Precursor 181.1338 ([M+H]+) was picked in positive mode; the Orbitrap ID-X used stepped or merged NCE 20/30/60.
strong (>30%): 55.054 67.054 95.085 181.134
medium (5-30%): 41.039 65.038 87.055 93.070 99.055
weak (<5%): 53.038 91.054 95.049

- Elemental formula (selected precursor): C10H17N2O+
- Interpret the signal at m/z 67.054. C5H7+
- Which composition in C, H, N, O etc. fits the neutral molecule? C10H16N2O
- Report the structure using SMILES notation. C1(C(NC2=NCCO2)C2CC2)CC1
- Give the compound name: Rilmenidine
